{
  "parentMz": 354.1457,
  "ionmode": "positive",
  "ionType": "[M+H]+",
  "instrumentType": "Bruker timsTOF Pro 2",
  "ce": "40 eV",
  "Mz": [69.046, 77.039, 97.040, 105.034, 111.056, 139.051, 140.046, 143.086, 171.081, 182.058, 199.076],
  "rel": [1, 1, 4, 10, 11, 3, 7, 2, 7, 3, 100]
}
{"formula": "C19H19N3O4", "smiles": "Cc1oc(-c2ccccc2)c(C(=O)N2CCN3C(=O)NC(=O)C3C2)c1C"}
